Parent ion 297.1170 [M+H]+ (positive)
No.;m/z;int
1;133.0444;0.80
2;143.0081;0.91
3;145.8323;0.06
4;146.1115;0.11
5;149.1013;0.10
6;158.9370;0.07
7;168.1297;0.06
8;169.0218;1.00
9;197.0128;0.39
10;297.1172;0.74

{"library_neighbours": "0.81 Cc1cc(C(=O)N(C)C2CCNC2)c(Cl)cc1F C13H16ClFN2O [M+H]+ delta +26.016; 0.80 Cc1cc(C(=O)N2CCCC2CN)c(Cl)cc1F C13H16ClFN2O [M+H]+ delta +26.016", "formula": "C15H18ClFN2O", "fragments": "169.0218 C9H7ClF+; 143.0081 C7H5ClF+; 133.0444 C9H6F+", "rdbe": "7", "groups": "amide; primary amine; benzene ring; pyrrolidine; aryl fluoride; aryl chloride", "smiles": "Clc1cccc(F)c1C1CC1C(=O)N1CCCC1CN", "instrument": "Bruker timsTOF Pro 2", "collision_energy": "stepped 20/40/60 eV", "ccs": "163.6"}
